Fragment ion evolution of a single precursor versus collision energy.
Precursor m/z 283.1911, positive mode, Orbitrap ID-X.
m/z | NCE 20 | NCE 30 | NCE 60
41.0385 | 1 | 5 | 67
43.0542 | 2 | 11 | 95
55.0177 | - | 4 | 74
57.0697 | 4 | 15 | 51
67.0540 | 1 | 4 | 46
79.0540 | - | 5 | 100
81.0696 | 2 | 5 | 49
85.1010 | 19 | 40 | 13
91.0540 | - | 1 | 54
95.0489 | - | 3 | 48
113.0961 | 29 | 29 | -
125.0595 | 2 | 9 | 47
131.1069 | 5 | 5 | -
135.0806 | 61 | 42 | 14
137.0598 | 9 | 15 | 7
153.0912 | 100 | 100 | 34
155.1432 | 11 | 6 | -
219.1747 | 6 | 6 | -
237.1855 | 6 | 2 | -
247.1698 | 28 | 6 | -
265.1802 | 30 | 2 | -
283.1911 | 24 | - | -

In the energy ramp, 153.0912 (C9H13O2+) starts as the base peak and 79.0540 (C6H7+) ends as it.
adduct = [M+H]+
fragments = 265.1802 C16H25O3+; 247.1698 C16H23O2+; 155.1432 C10H19O+; 153.0912 C9H13O2+; 137.0598 C8H9O2+; 135.0806 C9H11O+; 125.0595 C7H9O2+; 113.0961 C7H13O+
formula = C16H26O4
np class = Polyketides > Meroterpenoids
smiles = C1(C(O)CCCCCC)CCC2=C(O1)C(O)CCC2=O
name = Koninginin E
